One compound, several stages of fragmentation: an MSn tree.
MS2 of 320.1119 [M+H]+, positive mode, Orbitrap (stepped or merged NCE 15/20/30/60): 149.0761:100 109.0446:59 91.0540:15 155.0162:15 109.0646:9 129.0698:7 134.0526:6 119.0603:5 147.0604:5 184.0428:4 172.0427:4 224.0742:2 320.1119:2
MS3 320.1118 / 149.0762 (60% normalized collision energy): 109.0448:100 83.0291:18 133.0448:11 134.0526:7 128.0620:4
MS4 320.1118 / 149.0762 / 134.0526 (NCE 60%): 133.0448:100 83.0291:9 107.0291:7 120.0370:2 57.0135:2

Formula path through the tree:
C17H19FNO2S+, minus C7H9NO2S gives C10H10F+, minus CH3 gives C9H7F+
FORMULA	C17H18FNO2S
SMILES	Cc1ccc(S(=O)(=O)N2CCCC2c2ccc(F)cc2)cc1
NAME	Ro 67-7476
